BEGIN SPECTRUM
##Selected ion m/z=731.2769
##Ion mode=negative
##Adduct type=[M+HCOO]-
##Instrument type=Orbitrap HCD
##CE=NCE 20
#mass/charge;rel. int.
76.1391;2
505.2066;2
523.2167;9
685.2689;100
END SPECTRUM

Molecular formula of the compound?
C32H46O16
Give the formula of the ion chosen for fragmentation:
C33H47O18-
What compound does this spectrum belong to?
Secoisolariciresinol diglucoside
Inferred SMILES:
COc1cc(CC(COC2OC(CO)C(O)C(O)C2O)C(COC2OC(CO)C(O)C(O)C2O)Cc2ccc(O)c(OC)c2)ccc1O
Taxonomic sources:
Linum usitatissimum
